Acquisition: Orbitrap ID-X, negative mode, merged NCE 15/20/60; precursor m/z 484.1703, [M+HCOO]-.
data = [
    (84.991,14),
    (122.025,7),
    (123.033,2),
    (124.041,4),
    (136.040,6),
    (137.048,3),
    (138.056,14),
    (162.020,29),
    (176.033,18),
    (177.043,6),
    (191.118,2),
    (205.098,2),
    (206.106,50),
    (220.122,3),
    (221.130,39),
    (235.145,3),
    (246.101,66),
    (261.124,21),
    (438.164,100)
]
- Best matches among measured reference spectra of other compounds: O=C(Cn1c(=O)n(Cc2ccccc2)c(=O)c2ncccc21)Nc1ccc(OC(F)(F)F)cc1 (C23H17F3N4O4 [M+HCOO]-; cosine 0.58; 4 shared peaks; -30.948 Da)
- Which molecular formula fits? C21H24F3N3O4
- State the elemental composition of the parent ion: C22H25F3N3O6-
- Can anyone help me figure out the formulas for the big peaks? 438.164 C21H23F3N3O4-; 246.101 C13H14N2O3-; 206.106 C11H14N2O2-
- Molecular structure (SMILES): COc1cn(CC(=O)Nc2ccc(OC(F)(F)F)cc2)c(CN2CCCCC2)cc1=O
